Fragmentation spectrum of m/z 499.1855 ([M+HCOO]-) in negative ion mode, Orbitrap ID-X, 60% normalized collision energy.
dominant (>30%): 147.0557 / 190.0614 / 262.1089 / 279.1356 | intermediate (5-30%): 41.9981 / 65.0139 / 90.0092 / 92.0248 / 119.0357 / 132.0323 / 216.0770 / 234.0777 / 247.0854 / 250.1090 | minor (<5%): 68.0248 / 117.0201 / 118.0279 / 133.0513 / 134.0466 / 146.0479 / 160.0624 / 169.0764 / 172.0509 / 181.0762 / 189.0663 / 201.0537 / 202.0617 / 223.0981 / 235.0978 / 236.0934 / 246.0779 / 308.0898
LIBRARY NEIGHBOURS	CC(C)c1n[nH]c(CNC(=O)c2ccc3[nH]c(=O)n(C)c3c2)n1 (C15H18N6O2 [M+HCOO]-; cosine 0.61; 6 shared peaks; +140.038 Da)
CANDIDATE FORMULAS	C17H27F4N6O2P (+0.8 ppm), C24H22N8O2 (+1.6 ppm), C18H35ClF3O5P (+2.3 ppm), C24H36ClO2PS (+2.4 ppm), C13H30N10O4S2 (-4.4 ppm); 109 CHNOPSFCl formulas within 5 ppm
FORMULA	C24H22N8O2
SMILES	Cn1c(=O)[nH]c2ccc(C(=O)NCCC3CN(c4ncnc5[nH]ncc45)c4ccccc43)cc21
